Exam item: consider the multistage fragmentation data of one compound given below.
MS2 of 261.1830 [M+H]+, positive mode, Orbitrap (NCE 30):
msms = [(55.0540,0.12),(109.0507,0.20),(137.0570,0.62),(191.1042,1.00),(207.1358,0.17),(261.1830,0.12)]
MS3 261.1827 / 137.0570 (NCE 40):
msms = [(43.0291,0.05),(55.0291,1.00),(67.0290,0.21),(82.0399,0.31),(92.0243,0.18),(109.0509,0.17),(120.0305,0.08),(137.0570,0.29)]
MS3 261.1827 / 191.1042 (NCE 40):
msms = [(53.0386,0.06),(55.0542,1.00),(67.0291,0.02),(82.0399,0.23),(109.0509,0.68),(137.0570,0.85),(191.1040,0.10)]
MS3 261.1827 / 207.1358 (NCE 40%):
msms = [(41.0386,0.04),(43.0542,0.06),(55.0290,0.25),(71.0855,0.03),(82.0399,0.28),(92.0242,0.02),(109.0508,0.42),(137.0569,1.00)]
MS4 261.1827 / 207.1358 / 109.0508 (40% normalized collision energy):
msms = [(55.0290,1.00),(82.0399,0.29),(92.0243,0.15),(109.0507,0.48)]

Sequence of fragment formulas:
C13H21N6+, minus C9H16 gives C4H5N6+
C13H21N6+, minus C5H10 gives C8H11N6+
C13H21N6+, minus C4H6 gives C9H15N6+
Which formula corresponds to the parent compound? C13H20N6
In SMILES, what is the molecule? CCC(CC)Nc1ncnc2c1nnn2CC1CC1
